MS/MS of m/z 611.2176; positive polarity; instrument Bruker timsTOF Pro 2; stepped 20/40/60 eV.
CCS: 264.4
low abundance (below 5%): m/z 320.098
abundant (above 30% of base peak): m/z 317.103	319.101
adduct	[2M+Na]+
formula	C15H19ClN2O2
precursor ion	C30H38Cl2N4NaO4+
